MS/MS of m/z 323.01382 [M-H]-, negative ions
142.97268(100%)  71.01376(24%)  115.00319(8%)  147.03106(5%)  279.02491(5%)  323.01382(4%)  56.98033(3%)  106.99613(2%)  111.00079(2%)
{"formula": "C15H13ClO4S", "neutral_losses": "CO2 (carbon dioxide) to 279.02491", "smiles": "c1(SC2C3CC4C2OC(=O)C4C3C(=O)O)ccc(Cl)cc1", "instrument": "Orbitrap ID-X, MSn scans merged into one pseudo-MS2", "collision_energy": "merged NCE 20/30/40/60"}
